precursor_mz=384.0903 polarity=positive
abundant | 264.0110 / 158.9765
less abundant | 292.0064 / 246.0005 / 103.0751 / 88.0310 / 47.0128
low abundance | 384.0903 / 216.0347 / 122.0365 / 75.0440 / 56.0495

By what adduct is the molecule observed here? [M+H]+
Formula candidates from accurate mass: C12H16ClF6N3O2 (-1.3 ppm), C12H21N3O7S2 (+2.4 ppm), C15H24Cl2NO4P (+2.7 ppm), C17H16ClF2N3O3 (-4.7 ppm); 78 CHNOPSFCl formulas within 5 ppm
Which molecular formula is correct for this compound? C15H24Cl2NO4P
Assign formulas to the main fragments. 292.0064 C11H13Cl2NO2P+; 264.0110 C10H13Cl2NOP+; 246.0005 C10H11Cl2NP+; 158.9765 C7H5Cl2+; 88.0310 C3H7NP+
Predicted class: Halobenzenes
Molecular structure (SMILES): CCOC(OCC)P(=O)(O)CCCNCc1ccc(Cl)c(Cl)c1
Which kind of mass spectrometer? Orbitrap ID-X
Which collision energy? NCE 15/20/60 merged
